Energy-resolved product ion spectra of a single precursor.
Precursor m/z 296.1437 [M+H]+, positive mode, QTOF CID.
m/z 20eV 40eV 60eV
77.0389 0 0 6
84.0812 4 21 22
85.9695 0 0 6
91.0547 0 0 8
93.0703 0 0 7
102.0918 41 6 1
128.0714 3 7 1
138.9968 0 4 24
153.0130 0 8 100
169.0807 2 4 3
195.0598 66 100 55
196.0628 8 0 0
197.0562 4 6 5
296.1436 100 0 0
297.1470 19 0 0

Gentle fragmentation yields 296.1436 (C14H22N3O2S+) as the main ion, while stronger fragmentation makes 153.0130 (C6H5N2OS+) the main ion.
- Exercise: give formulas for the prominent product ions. 195.0598 C9H11N2OS+; 153.0130 C6H5N2OS+; 138.9968 C5H3N2OS+; 102.0918 C5H12NO+; 84.0812 C5H10N+
- Chemical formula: C14H21N3O2S
- Proposed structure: CC1CCc2nc(NC(=O)N3CCC(O)CC3)sc2C1
